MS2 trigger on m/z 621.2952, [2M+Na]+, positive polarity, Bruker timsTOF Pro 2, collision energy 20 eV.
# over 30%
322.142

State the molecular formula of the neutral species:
C18H21NO3
